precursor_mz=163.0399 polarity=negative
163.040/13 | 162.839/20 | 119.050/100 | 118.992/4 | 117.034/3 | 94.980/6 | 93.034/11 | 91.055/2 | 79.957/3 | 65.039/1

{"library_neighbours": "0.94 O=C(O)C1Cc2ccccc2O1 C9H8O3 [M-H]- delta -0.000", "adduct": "[M-H]-", "formula": "C9H8O3", "precursor_ion": "C9H7O3-", "neutral_losses": "CO2 (carbon dioxide) to 119.050, CH2O2 (formic acid (or H2O + CO)) to 117.034", "np_class": "Shikimates and Phenylpropanoids / Phenylpropanoids (C6-C3)", "name": "p-coumaric acid", "smiles": "O=C(O)C=Cc1ccc(O)cc1", "reported_from": "Olea europaea, Vitis vinifera, Malus pumila and others", "instrument": "Orbitrap ID-X", "collision_energy": "stepped or merged NCE 20/30/60"}
